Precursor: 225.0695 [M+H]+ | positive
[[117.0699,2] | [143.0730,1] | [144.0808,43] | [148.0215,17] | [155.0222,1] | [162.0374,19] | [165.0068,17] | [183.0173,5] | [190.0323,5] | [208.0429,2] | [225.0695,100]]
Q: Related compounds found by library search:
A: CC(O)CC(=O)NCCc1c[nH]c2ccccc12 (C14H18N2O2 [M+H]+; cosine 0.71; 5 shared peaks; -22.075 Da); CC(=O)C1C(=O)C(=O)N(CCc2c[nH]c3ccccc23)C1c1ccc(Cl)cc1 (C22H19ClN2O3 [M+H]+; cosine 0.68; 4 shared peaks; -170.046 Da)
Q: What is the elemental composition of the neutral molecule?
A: C10H12N2O2S
Q: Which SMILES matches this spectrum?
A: O=S1(=O)NC2CCCN2c2ccccc21
Q: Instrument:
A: Orbitrap ID-X
Q: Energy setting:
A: NCE 20
